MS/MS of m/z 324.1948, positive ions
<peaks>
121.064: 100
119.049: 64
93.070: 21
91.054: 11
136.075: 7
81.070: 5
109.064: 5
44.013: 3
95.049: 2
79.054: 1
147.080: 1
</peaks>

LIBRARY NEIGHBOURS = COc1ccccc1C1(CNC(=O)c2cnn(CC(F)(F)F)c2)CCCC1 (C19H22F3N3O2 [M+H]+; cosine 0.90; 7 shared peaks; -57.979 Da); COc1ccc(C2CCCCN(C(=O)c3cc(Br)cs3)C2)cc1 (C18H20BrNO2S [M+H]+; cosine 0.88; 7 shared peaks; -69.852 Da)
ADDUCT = [M+H]+
CANDIDATE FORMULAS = C21H25NO2 (-3.1 ppm), C12H27FN5O2P (-3.5 ppm), C14H30NO5P (+4.2 ppm); 12 CHNOPSFCl formulas within 5 ppm
FORMULA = C21H25NO2
RDBE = 10
SMILES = COc1ccc(C2(CNC(=O)c3ccc(C)cc3)CCCC2)cc1
NAME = N-((1-(4-methoxyphenyl)cyclopentyl)methyl)-4-methylbenzamide
INSTRUMENT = Orbitrap ID-X
COLLISION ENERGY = NCE 60%
